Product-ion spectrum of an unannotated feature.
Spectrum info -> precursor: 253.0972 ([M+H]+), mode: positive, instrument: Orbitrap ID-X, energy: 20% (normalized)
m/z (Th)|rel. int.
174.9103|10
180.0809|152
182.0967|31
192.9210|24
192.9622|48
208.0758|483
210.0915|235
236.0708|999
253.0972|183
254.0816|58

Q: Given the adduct [M+H]+, what is the neutral mass? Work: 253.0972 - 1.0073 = 252.0899 Da.
Mass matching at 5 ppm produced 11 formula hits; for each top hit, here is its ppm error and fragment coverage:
C15H12N2O2 +0.2 ppm, 93%
C6H14FN6O2P -0.3 ppm, 93%
C7H13F5N2O2 +0.8 ppm, 73%
C7H14ClFN6O -1.0 ppm, 84%
Rather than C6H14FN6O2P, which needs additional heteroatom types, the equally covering C15H12N2O2 is selected (+0.2 ppm, RDBE 11).
Main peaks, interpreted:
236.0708 C15H10NO2+, loss of ammonia (H3N)
210.0915 C14H12NO+, loss of isocyanic acid (CHNO)
208.0758 C14H10NO+, loss of formamide (or NH3 + CO) (CH3NO)
182.0967 C13H12N+, loss of C2HNO2
180.0809 C13H10N+, loss of C2H3NO2
Which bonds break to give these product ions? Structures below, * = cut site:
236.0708 *C(=O)N1c2ccccc2CC(=O)c2ccccc21
210.0915 *N1c2ccccc2CC(=O)c2ccccc21
208.0758 *N1c2ccccc2CC(=O)c2ccccc21
Chemical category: Organoheterocyclic compounds > Benzazepines > Dibenzazepines
The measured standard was Oxcarbazepine (C15H12N2O2), SMILES NC(=O)N1c2ccccc2CC(=O)c2ccccc21.
